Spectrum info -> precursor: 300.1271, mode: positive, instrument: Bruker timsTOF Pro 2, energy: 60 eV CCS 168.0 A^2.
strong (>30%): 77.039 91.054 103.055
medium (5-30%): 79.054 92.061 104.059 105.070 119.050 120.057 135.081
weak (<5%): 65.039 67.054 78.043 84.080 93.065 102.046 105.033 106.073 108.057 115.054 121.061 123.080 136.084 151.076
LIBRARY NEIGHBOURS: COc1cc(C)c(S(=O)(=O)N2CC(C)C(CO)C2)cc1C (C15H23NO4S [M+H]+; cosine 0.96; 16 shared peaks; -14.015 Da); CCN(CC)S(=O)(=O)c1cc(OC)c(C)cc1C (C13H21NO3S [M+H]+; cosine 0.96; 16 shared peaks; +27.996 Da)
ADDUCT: [M+H]+
NEUTRAL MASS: 299.1191
CANDIDATE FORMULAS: C14H19ClFN3O (-0.8 ppm), C14H21NO4S (+2.3 ppm), C15H22FNS2 (+6.9 ppm); 28 CHNOPSFCl formulas within 10 ppm
FORMULA: C14H21NO4S
SMILES: COc1cc(C)c(S(=O)(=O)NCC2CCCO2)cc1C
